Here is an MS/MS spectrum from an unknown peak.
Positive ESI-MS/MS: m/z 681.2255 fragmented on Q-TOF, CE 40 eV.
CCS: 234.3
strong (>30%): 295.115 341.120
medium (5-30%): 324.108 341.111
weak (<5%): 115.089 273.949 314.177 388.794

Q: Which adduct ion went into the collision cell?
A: [2M+H]+
Q: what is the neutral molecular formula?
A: C15H20N2O5S
Q: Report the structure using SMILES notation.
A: N(C)S(=O)(=O)c1ccc(CCC(=O)N2CCCC2C(=O)O)cc1
